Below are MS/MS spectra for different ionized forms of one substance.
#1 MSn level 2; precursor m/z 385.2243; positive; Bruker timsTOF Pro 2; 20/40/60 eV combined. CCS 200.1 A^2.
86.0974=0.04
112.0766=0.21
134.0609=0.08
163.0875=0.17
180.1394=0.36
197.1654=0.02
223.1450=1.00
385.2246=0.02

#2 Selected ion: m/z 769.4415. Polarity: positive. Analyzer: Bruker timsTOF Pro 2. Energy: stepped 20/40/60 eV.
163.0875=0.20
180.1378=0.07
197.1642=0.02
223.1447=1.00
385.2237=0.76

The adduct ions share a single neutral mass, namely 384.2170 from 385.2243 as [M+H]+, 384.2171 from 769.4415 as [2M+H]+.
formula	C21H28N4O3
fragments	from the [2M+H]+ precursor, 385.2237 C21H29N4O3+, 223.1447 C12H19N2O2+, 180.1378 C11H18NO+, 163.0875 C9H11N2O+
smiles	O=C(NCCc1noc2ccccc12)NC1CCC(C(=O)N2CCCCC2)C1
